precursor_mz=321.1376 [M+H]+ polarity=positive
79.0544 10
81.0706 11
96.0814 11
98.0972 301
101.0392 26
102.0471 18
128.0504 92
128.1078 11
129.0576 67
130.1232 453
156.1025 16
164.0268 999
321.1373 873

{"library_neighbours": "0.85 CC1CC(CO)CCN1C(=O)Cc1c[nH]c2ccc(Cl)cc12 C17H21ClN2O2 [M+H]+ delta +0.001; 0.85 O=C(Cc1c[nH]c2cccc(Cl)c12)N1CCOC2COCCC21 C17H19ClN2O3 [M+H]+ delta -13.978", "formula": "C17H21ClN2O2", "precursor_ion": "C17H22ClN2O2+", "fragments": "164.0268 C9H7ClN+; 130.1232 C7H16NO+; 129.0576 C9H7N+; 128.0504 C9H6N+; 98.0972 C6H12N+", "smiles": "COCC1CCN(C(=O)Cc2c[nH]c3ccc(Cl)cc23)CC1", "instrument": "Bruker timsTOF Pro 2", "collision_energy": "stepped 20/40/60 eV", "ccs": "178.6"}
